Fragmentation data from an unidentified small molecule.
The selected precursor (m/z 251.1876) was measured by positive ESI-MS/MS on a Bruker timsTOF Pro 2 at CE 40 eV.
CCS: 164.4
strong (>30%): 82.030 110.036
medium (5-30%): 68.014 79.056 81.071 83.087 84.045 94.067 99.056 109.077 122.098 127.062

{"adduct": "[M+H]+", "formula": "C13H22N4O", "smiles": "CCCCC1CCCC1NC(=O)c1cn(C)nn1"}
